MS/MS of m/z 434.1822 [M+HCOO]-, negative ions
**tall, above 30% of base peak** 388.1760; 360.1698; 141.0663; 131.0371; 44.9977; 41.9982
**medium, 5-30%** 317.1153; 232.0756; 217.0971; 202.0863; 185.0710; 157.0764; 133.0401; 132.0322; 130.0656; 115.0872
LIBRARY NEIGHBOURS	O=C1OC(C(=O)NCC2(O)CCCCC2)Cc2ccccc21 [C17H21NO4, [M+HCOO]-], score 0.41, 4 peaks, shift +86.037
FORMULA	C22H23N5O2
PRECURSOR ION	C23H24N5O4-
FRAGMENTS	388.1760 C22H22N5O2-, 157.0764 C10H9N2-, 41.9982 CNO-
NEUTRAL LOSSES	CH2O2 (formic acid from the adduct) to 388.1760
CLASS	Benzo-1,2,3-triazines
SMILES	CC(C)C(C(=O)NCCc1c[nH]c2ccccc12)n1nnc2ccccc2c1=O
NAME	EiM07-17983
INSTRUMENT	Orbitrap ID-X, MSn scans merged into one pseudo-MS2
COLLISION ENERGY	stepped or merged NCE 15/20/40/60
